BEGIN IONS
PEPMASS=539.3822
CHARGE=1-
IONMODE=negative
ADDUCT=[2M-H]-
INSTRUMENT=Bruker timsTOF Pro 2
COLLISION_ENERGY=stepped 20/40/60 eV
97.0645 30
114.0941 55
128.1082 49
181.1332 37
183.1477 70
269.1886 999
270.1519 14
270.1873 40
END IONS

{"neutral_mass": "270.1943", "formula": "C14H26N2O3", "groups": "carboxylic acid; amide; tertiary amine; piperazine", "smiles": "CCC(C)CC(=O)N1CCN(C(C)CC(=O)O)CC1", "name": "3-[4-(3-methylpentanoyl)piperazin-1-yl]butanoic acid"}
